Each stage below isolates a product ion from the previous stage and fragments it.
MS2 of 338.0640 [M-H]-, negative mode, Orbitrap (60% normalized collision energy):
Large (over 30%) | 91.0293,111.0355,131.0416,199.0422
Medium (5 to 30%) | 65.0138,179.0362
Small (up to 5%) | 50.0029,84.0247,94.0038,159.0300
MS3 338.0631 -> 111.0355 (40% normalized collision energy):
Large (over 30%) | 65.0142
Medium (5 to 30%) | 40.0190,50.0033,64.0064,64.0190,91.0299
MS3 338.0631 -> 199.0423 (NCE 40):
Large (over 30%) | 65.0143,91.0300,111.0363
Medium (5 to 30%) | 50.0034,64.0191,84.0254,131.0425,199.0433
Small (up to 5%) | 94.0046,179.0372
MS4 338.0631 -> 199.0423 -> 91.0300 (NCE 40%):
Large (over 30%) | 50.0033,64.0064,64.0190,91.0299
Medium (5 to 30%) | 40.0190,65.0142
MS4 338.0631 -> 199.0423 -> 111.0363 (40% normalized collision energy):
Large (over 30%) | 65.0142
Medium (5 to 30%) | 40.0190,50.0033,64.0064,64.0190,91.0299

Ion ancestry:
C12H10F2N7OS- -(C7H6FN5OS)-> C5H4FN2-
1. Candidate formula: C12H11F2N7OS
2. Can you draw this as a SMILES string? Cn1cc(-c2nsc(NC(=O)c3ccn(CC(F)F)n3)n2)cn1
